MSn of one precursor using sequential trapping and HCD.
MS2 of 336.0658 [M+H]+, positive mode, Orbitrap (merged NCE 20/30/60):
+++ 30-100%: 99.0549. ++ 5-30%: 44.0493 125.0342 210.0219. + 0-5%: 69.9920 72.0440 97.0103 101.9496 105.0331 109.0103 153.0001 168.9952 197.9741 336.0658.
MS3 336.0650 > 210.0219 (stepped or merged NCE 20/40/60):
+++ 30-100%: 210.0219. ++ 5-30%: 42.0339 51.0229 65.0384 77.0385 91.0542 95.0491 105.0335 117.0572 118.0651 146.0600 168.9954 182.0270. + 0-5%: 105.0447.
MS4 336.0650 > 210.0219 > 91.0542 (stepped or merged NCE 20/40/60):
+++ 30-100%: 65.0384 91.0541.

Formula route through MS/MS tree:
C14H14N3O5S+ -(C5H6N2O2)-> C9H8NO3S+ -(C2HNO3S)-> C7H7+
Formula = C14H13N3O5S
Class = Organoheterocyclic compounds > Benzothiazines
Smiles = Cc1cc(NC(=O)C2=C(O)c3ccccc3S(=O)(=O)N2C)no1
Name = isoxicam
